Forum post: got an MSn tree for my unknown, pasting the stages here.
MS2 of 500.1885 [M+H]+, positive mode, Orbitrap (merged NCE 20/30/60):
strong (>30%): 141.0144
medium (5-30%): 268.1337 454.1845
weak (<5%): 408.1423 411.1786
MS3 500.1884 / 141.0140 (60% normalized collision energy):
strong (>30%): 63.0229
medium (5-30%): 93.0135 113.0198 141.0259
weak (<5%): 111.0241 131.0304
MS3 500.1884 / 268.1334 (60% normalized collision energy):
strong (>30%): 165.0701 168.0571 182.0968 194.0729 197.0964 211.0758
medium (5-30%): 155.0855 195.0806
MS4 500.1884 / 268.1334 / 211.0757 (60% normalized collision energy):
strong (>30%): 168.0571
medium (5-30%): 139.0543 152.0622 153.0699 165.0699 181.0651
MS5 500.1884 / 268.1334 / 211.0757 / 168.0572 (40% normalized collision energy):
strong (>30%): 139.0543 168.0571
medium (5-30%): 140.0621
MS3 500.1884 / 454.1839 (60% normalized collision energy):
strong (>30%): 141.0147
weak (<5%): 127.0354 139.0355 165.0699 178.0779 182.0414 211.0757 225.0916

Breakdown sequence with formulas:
C27H28F2NO6+, minus C10H10F2O4 gives C17H18NO2+, minus C3H7N gives C14H11O2+, minus C2H3O gives C12H8O+
C27H28F2NO6+, minus CH2O2 gives C26H26F2NO4+
What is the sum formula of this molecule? C27H27F2NO6
What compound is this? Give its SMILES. c1(F)cccc(F)c1C(=O)NC(Cc1ccc(-c2c(OC)cc(COCC)cc2OC)cc1)C(=O)O
Compound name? Firategrast
